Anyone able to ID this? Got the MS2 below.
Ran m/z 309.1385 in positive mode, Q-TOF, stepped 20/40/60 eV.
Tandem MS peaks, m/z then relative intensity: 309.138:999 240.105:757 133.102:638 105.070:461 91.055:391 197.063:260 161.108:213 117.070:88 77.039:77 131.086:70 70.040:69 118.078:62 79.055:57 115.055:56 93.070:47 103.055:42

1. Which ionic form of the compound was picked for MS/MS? [M+H]+
2. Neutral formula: C14H20N4O2S
3. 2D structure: CC(C)(C)c1ccc(S(=O)(=O)NCCn2cnnc2)cc1
